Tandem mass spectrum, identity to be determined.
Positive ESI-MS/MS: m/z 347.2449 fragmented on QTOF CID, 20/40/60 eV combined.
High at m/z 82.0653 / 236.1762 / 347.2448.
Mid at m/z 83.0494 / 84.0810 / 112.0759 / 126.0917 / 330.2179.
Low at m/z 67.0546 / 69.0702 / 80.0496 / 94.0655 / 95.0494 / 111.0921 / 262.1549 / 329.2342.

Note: [M+H]+ assumed; M = 347.2449 - 1.0073 = 346.2376 Da.
Taking C19H30N4O2 from the 18 candidates at 10 ppm (+2.2 ppm error, RDBE 7).
Here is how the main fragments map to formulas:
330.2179 C19H28N3O2+, loss of ammonia (H3N)
236.1762 C13H22N3O+, loss of C6H9NO
126.0917 C7H12NO+, loss of C12H19N3O
112.0759 C6H10NO+, loss of C13H21N3O
84.0810 C5H10N+, loss of C14H21N3O2; tetrahydropyridinium (piperidine type)
83.0494 C5H7O+, loss of C14H24N4O
82.0653 C5H8N+, loss of C14H23N3O2
69.0702 C5H9+, loss of C14H22N4O2
67.0546 C5H7+, loss of C14H24N4O2
Which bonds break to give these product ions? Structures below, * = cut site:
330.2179 *C1CCCC1C(=O)N1CCC(Cc2nc(C3CCCC3)no2)CC1
236.1762 *N1CCC(Cc2nc(C3CCCC3)no2)CC1
126.0917 *CC1CCN(C(*)=O)CC1
112.0759 *C(=O)C1CCCC1N
Structure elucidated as NC1CCCC1C(=O)N1CCC(Cc2nc(C3CCCC3)no2)CC1; its formula is C19H30N4O2.
